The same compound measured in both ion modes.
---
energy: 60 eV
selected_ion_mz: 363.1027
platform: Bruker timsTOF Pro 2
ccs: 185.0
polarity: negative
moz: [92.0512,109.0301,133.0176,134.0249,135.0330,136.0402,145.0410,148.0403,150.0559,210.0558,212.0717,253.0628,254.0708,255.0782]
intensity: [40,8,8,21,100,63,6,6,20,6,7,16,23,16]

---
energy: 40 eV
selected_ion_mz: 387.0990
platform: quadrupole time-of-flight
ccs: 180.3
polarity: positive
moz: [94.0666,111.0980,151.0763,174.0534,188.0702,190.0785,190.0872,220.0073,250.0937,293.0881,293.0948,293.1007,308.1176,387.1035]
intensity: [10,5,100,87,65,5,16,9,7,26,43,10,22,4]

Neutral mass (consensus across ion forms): 364.1100 from 363.1027 as [M-H]-; 364.1098 from 387.0990 as [M+Na]+
1. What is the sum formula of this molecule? C17H20N2O5S
2. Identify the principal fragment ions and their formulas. from the [M+Na]+ precursor, 293.0948 C14H17N2O3S+; 293.0881 C15H14N2NaO3+; 174.0534 C8H9NNaO2+; 151.0763 C9H11O2+; 94.0666 C6H8N+
3. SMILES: COc1cc(CNC(=O)c2ccccc2NS(C)(=O)=O)ccc1OC
4. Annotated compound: N-[(3,4-dimethoxyphenyl)methyl]-2-methanesulfonamidobenzamide
